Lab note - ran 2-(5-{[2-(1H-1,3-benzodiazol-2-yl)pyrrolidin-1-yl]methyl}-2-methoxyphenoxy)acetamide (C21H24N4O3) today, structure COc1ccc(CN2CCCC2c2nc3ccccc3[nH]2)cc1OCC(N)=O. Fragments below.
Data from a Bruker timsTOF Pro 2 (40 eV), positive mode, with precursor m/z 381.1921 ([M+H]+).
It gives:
135.045=4 [C8H7O2+],137.060=7 [C8H9O2+],162.055=5 [C9H8NO2+],194.082=100 [C10H12NO3+]
